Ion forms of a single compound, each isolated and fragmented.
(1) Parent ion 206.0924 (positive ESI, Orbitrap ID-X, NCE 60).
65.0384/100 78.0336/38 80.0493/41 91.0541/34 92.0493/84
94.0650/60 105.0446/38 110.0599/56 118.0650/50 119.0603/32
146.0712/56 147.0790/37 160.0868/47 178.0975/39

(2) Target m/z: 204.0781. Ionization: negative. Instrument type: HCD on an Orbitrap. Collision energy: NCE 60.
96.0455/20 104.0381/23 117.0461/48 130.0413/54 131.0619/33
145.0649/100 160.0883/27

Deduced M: 205.0851 from 206.0924 as [M+H]+, 205.0854 from 204.0781 as [M-H]-.
{"formula": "C10H11N3O2", "fragments": "from the [M+H]+ precursor, 178.0975 C9H12N3O+; 160.0868 C9H10N3+; 147.0790 C8H9N3+; 146.0712 C8H8N3+", "smiles": "Cc1cc(C(=O)O)c2c(C)nn(C)c2n1", "name": "1,3,6-trimethyl-1H-pyrazolo[3,4-b]pyridine-4-carboxylic acid"}
